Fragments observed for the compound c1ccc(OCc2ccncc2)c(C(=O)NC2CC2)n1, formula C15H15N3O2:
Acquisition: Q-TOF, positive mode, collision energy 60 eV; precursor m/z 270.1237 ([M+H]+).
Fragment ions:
  92.0501;35 <C6H6N+>
  93.0582;100 <C6H7N+>
  103.0546;5
  120.0453;5 <C7H6NO+>
  130.0660;20
  155.0607;6 <C10H7N2+>
  156.0696;27 <C10H8N2+>
  157.0760;18 <C10H9N2+>
Ion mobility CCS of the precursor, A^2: 165.9
